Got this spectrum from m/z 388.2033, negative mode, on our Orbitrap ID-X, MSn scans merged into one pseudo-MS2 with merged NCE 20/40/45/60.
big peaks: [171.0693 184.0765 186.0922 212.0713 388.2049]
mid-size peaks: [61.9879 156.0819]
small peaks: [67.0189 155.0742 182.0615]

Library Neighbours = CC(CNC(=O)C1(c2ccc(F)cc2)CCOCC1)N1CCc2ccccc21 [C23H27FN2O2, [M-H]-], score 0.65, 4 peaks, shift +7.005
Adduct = [M-H]-
Neutral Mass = 389.2103
Formula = C24H27N3O2
Fragments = 212.0713 C13H10NO2-, 186.0922 C12H12NO-, 184.0765 C12H10NO-
Name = 3-(2-HYDROXY-7-METHYLQUINOLIN-3-YL)-N-[2-(1,2,3,4-TETRAHYDROISOQUINOLIN-2-YL)ETHYL]PROPANAMIDE
Smiles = Cc1ccc2cc(CCC(=O)NCCN3CCc4ccccc4C3)c(=O)[nH]c2c1
